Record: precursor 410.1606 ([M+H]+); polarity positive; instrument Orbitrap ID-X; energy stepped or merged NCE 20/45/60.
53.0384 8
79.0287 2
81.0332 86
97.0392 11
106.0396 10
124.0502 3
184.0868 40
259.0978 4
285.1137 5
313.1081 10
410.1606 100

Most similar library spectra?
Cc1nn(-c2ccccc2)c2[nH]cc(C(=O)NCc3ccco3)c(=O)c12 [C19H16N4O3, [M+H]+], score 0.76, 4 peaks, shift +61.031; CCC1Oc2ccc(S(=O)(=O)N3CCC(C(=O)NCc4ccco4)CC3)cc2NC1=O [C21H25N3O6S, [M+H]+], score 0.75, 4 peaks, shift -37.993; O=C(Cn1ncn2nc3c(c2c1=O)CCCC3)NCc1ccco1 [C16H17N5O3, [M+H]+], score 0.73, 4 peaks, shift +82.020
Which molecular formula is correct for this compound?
C24H19N5O2
Assigned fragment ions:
313.1081 C19H13N4O+; 285.1137 C18H13N4+; 81.0332 C5H5O+; 53.0384 C4H5+
Sum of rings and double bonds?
18
Molecular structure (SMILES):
O=C(NCc1ccco1)c1cccc(Nc2c(-c3ccccc3)nc3cnccn23)c1
Structure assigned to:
N-[(FURAN-2-YL)METHYL]-3-({2-PHENYLIMIDAZO[1,2-A]PYRAZIN-3-YL}AMINO)BENZAMIDE
